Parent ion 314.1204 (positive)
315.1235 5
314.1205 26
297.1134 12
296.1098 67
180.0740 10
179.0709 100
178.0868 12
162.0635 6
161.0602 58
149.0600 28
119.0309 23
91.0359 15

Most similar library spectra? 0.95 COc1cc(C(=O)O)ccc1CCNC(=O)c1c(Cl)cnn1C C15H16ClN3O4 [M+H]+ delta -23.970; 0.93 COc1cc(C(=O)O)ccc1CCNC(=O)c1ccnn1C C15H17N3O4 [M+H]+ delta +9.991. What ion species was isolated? [M+H]+. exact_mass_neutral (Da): 313.1126. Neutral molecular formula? C15H17F2NO4. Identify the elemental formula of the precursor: C15H18F2NO4+. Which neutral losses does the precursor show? H2O (water) to 296.1098. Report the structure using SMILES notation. COc1cc(C(=O)O)ccc1CCNC(=O)C1(C)CC1(F)F. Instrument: Bruker timsTOF Pro 2. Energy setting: 20 eV. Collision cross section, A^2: 171.0.
